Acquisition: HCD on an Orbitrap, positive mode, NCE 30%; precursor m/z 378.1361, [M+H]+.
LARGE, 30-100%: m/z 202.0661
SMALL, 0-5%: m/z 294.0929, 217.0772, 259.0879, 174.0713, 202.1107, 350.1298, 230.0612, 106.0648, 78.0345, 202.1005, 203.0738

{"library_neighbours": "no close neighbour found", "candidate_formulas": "C20H16FN5O2 (+0.1 ppm), C12H20FN7O4S (+1.8 ppm), C11H19N7O8 (-1.8 ppm), C15H16F5N5O (+3.5 ppm); 54 CHNOPSFCl formulas within 5 ppm", "formula": "C20H16FN5O2", "precursor_ion": "C20H17FN5O2+", "fragments": "202.0661 C12H9FNO+", "groups": "amide; benzene ring; pyridine; aryl fluoride", "smiles": "O=C(Cn1nnc2ccccc21)NCc1ccc(Oc2cccnc2)c(F)c1"}
